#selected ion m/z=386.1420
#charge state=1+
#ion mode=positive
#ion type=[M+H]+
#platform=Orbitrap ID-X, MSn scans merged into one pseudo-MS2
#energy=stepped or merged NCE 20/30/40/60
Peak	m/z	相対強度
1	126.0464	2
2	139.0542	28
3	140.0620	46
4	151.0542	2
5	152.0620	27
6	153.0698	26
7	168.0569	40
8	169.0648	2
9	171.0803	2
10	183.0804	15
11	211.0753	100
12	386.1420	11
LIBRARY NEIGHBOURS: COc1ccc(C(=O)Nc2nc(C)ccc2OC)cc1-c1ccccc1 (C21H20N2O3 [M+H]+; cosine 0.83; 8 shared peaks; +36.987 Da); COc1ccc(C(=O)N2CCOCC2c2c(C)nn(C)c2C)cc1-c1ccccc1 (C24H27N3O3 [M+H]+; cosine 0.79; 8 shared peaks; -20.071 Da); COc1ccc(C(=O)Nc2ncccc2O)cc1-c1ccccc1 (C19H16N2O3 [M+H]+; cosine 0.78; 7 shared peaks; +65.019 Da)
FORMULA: C21H23NO4S
FRAGMENTS: 211.0753 C14H11O2+; 168.0569 C12H8O+; 152.0620 C12H8+; 140.0620 C11H8+; 139.0542 C11H7+
RDBE: 11
SMILES: COC(=O)CSC1CCN(C(=O)c2ccc(-c3cccc(OC)c3)cc2)C1
